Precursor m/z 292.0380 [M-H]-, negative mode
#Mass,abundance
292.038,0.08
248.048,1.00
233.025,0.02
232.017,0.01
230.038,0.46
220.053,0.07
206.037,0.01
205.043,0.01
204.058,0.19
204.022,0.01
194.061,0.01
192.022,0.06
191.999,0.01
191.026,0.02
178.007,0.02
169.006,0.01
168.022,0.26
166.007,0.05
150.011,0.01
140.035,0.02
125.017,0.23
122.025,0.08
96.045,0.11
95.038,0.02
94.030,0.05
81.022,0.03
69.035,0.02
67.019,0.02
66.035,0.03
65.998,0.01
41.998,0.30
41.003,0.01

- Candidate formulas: C14H12ClNO4 (-0.7 ppm), C10H10F3N3O2S (+2.4 ppm), C8H13ClN5O3P (+2.8 ppm), C8H15F3NO3PS (-3.3 ppm), C10H13FNO6P (-4.0 ppm); 26 CHNOPSFCl formulas within 5 ppm
- Which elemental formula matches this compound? C14H12ClNO4
- Can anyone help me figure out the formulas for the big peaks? 248.048 C13H11ClNO2-, 230.038 C13H9ClNO-, 41.998 CNO-
- Give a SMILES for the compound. Cc1cc(Cl)ccc1C(=O)NCc1ccc(C(=O)O)o1
- Compound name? 5-{[(4-chloro-2-methylphenyl)formamido]methyl}furan-2-carboxylic acid
- Instrument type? Orbitrap ID-X, MSn scans merged into one pseudo-MS2
- Which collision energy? stepped or merged NCE 15/20/40/60
